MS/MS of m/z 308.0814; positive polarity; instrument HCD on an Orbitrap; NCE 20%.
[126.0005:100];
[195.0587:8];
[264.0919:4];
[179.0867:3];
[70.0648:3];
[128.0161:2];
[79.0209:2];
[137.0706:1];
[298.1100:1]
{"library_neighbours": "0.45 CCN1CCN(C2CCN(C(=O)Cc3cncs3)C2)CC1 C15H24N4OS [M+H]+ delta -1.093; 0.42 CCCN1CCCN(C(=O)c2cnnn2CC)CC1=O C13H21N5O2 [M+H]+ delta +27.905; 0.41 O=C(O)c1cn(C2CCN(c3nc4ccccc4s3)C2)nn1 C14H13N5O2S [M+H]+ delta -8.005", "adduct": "[M+H]+", "neutral_mass": "307.0739", "formula": "C12H13N5O3S", "precursor_ion": "C12H14N5O3S+", "fragments": "264.0919 C11H14N5OS+; 195.0587 C9H11N2OS+; 126.0005 C5H4NOS+", "smiles": "Cc1nscc1C(=O)N1CCC(n2cc(C(=O)O)nn2)C1"}
